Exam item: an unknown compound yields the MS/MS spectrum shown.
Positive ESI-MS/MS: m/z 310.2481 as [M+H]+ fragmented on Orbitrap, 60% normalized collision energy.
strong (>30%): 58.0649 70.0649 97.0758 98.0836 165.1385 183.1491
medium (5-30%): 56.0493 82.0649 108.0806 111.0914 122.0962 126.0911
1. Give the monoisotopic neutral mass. 309.2416
2. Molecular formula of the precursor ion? C17H32N3O2+
3. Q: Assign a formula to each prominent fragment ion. 183.1491 C10H19N2O+, 98.0836 C5H10N2+, 97.0758 C5H9N2+
4. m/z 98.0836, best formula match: C5H10N2+
5. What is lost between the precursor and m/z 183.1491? C7H13NO
6. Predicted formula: C17H31N3O2
7. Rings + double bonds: 4
8. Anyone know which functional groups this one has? amide, alcohol, tertiary amine, piperazine
9. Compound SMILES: O=C(CN1CCN(CC(O)C2CC2)CC1)N1CCCCCC1
